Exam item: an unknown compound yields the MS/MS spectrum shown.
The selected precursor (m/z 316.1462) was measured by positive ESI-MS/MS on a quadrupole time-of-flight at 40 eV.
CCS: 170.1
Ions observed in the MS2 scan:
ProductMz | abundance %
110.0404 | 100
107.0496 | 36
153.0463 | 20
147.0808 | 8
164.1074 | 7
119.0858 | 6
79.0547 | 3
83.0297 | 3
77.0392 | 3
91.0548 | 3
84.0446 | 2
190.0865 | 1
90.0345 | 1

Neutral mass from [M+H]+: 316.1462 - 1.0073 = 315.1389 Da.
Exam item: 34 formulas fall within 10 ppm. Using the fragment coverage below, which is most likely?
C14H19F2N3O3 -1.7 ppm, 100%
C17H18FN3O2 +2.0 ppm, 100%
C15H23FNO3P -3.3 ppm, 100%
C12H19ClFN7 +4.7 ppm, 100%
C10H15F2N9O +6.9 ppm, 100%
The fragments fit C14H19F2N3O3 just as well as C17H18FN3O2, but the true formula is C17H18FN3O2 (+2.0 ppm, RDBE 10).
Candidate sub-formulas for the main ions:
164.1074 C10H14NO+, loss of C7H5FN2O
153.0463 C7H6FN2O+, loss of C10H13NO
147.0808 C10H11O+, loss of C7H8FN3O
119.0858 C9H11+, loss of C8H8FN3O2
110.0404 C6H5FN+, loss of C11H14N2O2
107.0496 C7H7O+, loss of C10H12FN3O
79.0547 C6H7+, loss of C11H12FN3O2
Fragments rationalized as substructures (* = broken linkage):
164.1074 *N1Cc2ccccc2OC(C)C1
153.0463 *C(=O)NCc1ccc(F)cn1
147.0808 *Cc1ccccc1OC(C)C*
110.0404 *Cc1ccc(F)cn1
The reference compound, O1c2ccccc2CN(C(=O)NCc2ccc(F)cn2)CC1C, has the formula C17H18FN3O2.
